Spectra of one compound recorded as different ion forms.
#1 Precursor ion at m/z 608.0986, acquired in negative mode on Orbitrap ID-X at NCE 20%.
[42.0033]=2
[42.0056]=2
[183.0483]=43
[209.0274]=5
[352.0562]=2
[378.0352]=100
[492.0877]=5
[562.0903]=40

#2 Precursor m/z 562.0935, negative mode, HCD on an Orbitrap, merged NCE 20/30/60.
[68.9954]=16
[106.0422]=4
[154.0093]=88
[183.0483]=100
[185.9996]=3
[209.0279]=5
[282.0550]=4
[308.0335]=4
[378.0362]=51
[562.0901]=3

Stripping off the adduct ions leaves 563.1004 from 608.0986 as [M+HCOO]-, 563.1008 from 562.0935 as [M-H]-.
FORMULA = C25H20F7NO4S
FRAGMENTS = from the [M+HCOO]- precursor, 562.0903 C25H19F7NO4S-; 209.0274 C10H9O3S-; 183.0483 C9H11O2S-
CLASS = Biphenyls and derivatives
SMILES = CCS(=O)(=O)c1ccc(CC(=O)Nc2ccc(-c3ccc(C(O)(C(F)(F)F)C(F)(F)F)cc3F)cc2)cc1
